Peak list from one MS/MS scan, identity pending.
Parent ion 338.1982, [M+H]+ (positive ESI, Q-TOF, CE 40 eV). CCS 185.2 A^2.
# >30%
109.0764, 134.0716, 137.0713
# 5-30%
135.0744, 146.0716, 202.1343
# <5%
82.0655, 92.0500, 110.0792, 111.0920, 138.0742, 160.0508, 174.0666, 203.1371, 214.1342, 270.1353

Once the [M+H]+ adduct is accounted for, M = 338.1982 - 1.0073 = 337.1909 Da.
There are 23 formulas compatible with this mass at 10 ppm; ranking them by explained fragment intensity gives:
C16H24FN5O2 -1.4 ppm, 97%
C19H23N5O +2.0 ppm, 94%
C17H28N3O2P -2.9 ppm, 94%
C16H27N5OS -8.0 ppm, 94%
C16H33ClNO2P -8.4 ppm, 92%
Rather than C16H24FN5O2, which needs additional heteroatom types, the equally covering C19H23N5O is selected (+2.0 ppm, RDBE 11).
Proposed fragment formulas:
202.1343 C12H16N3+, loss of C7H8N2O
174.0666 C9H8N3O+, loss of C10H16N2
146.0716 C8H8N3+, loss of C11H16N2O
137.0713 C7H9N2O+, loss of C12H15N3
134.0716 C7H8N3+, loss of C12H16N2O
109.0764 C6H9N2+, loss of C13H15N3O
Which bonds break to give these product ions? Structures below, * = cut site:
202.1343 *Nc1nc2ccccc2n1C1CCCC1
174.0666 *CC(=O)Nc1nc2ccccc2n1*
137.0713 *C(=O)Cn1nc(C)cc1C
134.0716 *Nc1nc2ccccc2n1*
Output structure Cc1cc(C)n(CC(=O)Nc2nc3ccccc3n2C2CCCC2)n1, formula C19H23N5O.
